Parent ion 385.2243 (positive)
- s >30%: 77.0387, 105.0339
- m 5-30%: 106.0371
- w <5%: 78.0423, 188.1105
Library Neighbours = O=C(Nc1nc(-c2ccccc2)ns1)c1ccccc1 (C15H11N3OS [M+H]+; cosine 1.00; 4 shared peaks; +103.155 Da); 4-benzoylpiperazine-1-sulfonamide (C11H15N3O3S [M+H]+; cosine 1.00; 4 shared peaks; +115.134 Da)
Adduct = [M+H]+
Formula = C21H28N4O3
Smiles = COCCn1nc(C)c(NC(=O)C2CCCN(C(=O)c3ccccc3)C2)c1C
Name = 1-benzoyl-N-[1-(2-methoxyethyl)-3,5-dimethyl-1H-pyrazol-4-yl]piperidine-3-carboxamide
Instrument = Bruker timsTOF Pro 2
Collision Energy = 60 eV
Ccs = 197.1
